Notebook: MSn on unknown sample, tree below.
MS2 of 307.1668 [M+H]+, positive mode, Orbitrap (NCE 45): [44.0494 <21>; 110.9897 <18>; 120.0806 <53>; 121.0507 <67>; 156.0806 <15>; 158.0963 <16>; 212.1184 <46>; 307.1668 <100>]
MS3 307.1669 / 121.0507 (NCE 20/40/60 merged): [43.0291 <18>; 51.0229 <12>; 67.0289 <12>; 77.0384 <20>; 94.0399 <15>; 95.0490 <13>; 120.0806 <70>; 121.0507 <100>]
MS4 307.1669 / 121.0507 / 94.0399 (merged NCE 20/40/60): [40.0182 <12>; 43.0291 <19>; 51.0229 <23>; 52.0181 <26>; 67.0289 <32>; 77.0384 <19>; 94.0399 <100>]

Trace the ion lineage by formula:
C17H19N6+, minus C12H14N2 gives C5H5N4+, minus CHN gives C4H4N3+
Q: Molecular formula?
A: C17H18N6
Q: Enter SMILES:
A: c1ccc(N2CC3CN(c4ccc5nncn5n4)CC3C2)cc1
